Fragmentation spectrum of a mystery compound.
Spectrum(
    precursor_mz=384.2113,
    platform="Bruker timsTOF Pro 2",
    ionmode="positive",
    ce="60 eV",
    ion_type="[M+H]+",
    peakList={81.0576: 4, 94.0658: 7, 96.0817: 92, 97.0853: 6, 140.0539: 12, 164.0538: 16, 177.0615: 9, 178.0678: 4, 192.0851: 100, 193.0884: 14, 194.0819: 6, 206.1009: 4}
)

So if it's [M+H]+, the molecule itself is 384.2113 - 1.0073 = 383.2040 Da.
Taking C22H29N3OS from the 53 candidates at 10 ppm (+2.3 ppm error, RDBE 10).
Observed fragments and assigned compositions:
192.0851 C11H14NS+, loss of C11H16N2O
177.0615 C10H11NS+, loss of C12H19N2O
164.0538 C9H10NS+, loss of C13H20N2O
140.0539 C7H10NS+, loss of C15H20N2O
96.0817 C6H10N+, loss of C16H20N2OS
Substructures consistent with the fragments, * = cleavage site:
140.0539 *c1nc2c(s1)CCCC2
96.0817 *CN1CCC(*)CC1
Identified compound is N-(2,6-dimethylphenyl)-2-[4-(4,5,6,7-tetrahydro-1,3-benzothiazol-2-yl)piperidin-1-yl]acetamide; C22H29N3OS; Cc1cccc(C)c1NC(=O)CN1CCC(c2nc3c(s2)CCCC3)CC1
